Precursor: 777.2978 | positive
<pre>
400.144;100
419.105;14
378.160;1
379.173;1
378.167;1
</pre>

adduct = [2M+Na]+
formula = C22H20FN3O2
instrument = Bruker timsTOF Pro 2
collision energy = stepped 20/40/60 eV
ccs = 264.6
